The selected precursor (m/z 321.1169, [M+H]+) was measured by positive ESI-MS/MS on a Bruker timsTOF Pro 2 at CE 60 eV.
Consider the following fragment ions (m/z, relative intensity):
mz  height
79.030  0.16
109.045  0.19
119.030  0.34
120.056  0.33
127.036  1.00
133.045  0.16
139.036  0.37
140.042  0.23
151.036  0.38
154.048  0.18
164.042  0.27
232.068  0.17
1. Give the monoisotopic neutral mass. 320.1085
2. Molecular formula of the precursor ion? C15H15F2N4O2+
3. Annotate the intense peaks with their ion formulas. 164.042 C10H6F2+; 154.048 C8H6F2N+; 151.036 C9H5F2+; 139.036 C8H5F2+; 127.036 C7H5F2+
4. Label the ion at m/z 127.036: C7H5F2+
5. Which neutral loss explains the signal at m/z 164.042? C5H9N4O2
6. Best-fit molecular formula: C15H14F2N4O2
7. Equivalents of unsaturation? 10
8. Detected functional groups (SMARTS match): amide; benzene ring; morpholine; aryl fluoride
9. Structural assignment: NC(=O)c1ccc(N2CCOC(c3ccc(F)cc3F)C2)nn1
10. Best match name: 6-[2-(2,4-difluorophenyl)morpholin-4-yl]pyridazine-3-carboxamide
